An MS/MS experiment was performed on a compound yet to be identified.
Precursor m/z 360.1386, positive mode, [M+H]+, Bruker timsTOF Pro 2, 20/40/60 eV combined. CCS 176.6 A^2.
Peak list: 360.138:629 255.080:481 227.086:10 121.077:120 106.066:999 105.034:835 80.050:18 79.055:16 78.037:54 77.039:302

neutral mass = 359.1304
precursor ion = C18H22N3O3S+
fragments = 255.080 C11H15N2O3S+; 121.077 C7H9N2+; 106.066 C7H8N+; 105.034 C7H5O+; 77.039 C6H5+
diagnostic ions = 105.034 = benzoyl; 77.039 = phenyl
formula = C18H21N3O3S
rdbe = 10
groups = amide; sulfonamide; benzene ring; pyridine
smiles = CC(c1cccnc1)N(C)S(=O)(=O)C1CN(C(=O)c2ccccc2)C1
